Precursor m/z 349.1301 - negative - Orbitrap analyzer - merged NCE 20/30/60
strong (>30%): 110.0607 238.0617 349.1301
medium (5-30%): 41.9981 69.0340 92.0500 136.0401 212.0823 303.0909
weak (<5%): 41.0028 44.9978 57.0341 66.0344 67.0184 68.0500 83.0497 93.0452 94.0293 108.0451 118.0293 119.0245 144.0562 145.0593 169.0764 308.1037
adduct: [M-H]-
formula: C19H18N4O3
fragments: 238.0617 C13H8N3O2-, 212.0823 C12H10N3O-, 136.0401 C7H6NO2-, 110.0607 C6H8NO-, 41.9981 CNO-
name: 3-[2-(3,5-dimethyl-1,2-oxazol-4-yl)acetamido]-N-(pyridin-2-yl)benzamide
smiles: Cc1noc(C)c1CC(=O)Nc1cccc(C(=O)Nc2ccccn2)c1
